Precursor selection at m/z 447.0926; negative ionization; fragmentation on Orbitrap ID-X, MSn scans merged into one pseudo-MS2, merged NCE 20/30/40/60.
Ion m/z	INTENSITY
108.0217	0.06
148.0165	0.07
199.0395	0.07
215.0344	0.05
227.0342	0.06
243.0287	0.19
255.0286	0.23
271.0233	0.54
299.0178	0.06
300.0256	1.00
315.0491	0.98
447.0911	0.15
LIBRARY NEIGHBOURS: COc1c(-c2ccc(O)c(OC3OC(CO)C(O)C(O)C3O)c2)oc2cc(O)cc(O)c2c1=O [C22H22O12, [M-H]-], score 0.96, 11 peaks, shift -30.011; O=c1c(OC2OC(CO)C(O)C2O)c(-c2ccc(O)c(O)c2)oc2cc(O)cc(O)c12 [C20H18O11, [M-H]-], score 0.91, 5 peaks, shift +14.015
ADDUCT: [M-H]-
FORMULA: C21H20O11
FRAGMENTS: 315.0491 C16H11O7-, 300.0256 C15H8O7-, 271.0233 C14H7O6-, 255.0286 C14H7O5-, 148.0165 C8H4O3-
GROUPS: phenol; alcohol; methoxy; glycoside; benzene ring
SMILES: COc1c(-c2ccc(O)c(OC3OCC(O)C(O)C3O)c2)oc2cc(O)cc(O)c2c1=O
NAME: Quercetin 3-methyl ether 3'-xyloside
REPORTED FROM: Nymphaea alba, Dacrycarpus dacrydioides
